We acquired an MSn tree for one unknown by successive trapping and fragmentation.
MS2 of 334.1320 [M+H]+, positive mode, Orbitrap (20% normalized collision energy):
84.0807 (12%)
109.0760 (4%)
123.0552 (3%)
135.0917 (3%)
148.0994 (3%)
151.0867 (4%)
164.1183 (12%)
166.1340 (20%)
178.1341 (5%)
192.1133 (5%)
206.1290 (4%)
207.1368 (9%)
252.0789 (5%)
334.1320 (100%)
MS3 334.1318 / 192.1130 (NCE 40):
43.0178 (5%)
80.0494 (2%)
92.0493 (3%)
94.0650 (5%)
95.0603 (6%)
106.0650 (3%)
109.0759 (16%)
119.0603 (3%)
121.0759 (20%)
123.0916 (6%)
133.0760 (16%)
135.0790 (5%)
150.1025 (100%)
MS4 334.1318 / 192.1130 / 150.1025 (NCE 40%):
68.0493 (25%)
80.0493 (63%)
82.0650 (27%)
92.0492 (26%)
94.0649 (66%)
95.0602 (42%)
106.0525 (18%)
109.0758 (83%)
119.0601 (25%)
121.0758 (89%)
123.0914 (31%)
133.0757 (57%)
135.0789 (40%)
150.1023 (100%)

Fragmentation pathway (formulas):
C17H21ClN3O2+, minus C7H7ClO gives C10H14N3O+, minus C2H2O gives C8H12N3+
Question: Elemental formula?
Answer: C17H20ClN3O2
Question: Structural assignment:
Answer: Cn1cc(C2CCN(C(=O)COc3ccccc3Cl)CC2)cn1
Question: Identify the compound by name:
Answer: 2-(2-chlorophenoxy)-1-[4-(1-methyl-1H-pyrazol-4-yl)piperidin-1-yl]ethan-1-one
